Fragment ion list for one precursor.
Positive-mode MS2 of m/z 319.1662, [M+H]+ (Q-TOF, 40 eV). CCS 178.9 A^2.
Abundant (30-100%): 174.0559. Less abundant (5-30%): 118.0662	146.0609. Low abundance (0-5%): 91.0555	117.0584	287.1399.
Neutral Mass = 318.1580
Formula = C17H22N2O4
Rdbe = 8
Smiles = COCC1CC(OC)CN1C(=O)c1ccc2c(c1)CCC(=O)N2
